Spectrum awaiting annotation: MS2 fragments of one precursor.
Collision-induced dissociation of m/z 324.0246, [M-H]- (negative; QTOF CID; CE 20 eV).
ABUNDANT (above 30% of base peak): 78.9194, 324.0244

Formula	C14H16BrNO3
Smiles	Cc1ccc(C(=O)N(CC(=O)O)CC2CC2)c(Br)c1
